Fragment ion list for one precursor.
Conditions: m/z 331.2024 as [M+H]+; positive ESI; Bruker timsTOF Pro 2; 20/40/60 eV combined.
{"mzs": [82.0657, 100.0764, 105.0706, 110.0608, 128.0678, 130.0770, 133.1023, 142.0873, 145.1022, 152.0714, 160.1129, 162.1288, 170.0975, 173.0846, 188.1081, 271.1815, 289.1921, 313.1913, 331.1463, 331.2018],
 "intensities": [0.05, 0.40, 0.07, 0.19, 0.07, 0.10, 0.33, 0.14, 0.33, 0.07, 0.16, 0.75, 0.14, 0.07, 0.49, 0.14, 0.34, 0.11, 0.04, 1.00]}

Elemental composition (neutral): C19H26N2O3
Q: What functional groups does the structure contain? amide; alcohol; benzene ring; piperidine
Assigned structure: CC(=O)N1CCCC(O)(C(=O)N2CCc3c(C)cc(C)cc3C2)C1
